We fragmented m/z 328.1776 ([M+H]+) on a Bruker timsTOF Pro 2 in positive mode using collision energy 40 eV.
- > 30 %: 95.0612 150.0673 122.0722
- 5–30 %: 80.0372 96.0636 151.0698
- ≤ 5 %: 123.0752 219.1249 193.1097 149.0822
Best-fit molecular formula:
C17H21N5O2
What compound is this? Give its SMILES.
CN(C)c1cnc(C(=O)N2CCN(c3ccccc3O)CC2)cn1
